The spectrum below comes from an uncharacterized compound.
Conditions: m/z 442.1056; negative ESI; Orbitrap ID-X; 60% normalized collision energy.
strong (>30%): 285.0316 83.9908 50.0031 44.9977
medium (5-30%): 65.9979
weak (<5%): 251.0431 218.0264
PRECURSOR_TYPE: [M+HCOO]-. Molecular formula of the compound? C18H18F3N3O2S. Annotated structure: O=C(NCc1cccc(C(F)(F)F)c1)c1csc(C(=O)NC2CCCC2)n1. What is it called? N2-CYCLOPENTYL-N4-{[3-(TRIFLUOROMETHYL)PHENYL]METHYL}-1,3-THIAZOLE-2,4-DICARBOXAMIDE.
